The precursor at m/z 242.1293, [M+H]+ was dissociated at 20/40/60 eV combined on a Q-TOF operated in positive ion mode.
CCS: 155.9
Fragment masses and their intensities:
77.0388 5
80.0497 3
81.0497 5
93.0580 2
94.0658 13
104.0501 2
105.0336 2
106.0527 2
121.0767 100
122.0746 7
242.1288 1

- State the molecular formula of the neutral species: C14H15N3O
- SMILES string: O=C(NC1CCCc2cn[nH]c21)c1ccccc1
